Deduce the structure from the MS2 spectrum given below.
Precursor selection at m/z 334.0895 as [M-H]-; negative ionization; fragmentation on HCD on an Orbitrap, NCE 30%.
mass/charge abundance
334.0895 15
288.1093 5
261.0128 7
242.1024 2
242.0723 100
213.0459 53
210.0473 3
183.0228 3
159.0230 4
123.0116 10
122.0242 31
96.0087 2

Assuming [M-H]-, what neutral mass results? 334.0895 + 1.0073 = 335.0968 Da.
The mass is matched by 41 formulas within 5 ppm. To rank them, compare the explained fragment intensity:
C12H21N3O4S2 -1.7 ppm, 96%
C10H15F2N7O2S -2.5 ppm, 91%
C10H12F3N7O3 +4.2 ppm, 89%
C13H14FN7OS +1.0 ppm, 71%
C11H24F2NO2PS2 +4.1 ppm, 70%
Preferred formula C12H21N3O4S2 -- -1.7 ppm, RDBE 4, strongest fragment support.
Interpreting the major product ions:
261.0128 C9H11NO4S2-, loss of C3H9N2
213.0459 C9H11NO3S-, loss of C3H9N2OS
123.0116 C3H7O3S-, loss of C9H13N3OS
Identified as CN=S(=O)(c1ccc(NS(=O)(=O)CCOC)cc1)N(C)C (molecular formula C12H21N3O4S2).
